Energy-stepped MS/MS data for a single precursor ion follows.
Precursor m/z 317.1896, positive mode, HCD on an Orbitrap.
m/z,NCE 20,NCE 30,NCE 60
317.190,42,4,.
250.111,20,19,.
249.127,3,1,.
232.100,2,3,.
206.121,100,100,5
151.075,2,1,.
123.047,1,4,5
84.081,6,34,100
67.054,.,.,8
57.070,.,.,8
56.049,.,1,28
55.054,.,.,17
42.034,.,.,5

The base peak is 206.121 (C9H20NO2S+) when the collision energy is low and 84.081 (C5H10N+) when it is high.
{"adduct": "[M+H]+", "fragments": "206.121 C9H20NO2S+; 84.081 C5H10N+; 56.049 C3H6N+; 55.054 C4H7+", "formula": "C15H28N2O3S", "smiles": "CC(C)CS(=O)(=O)C1CCN(C(=O)NC2CCCC2)CC1"}
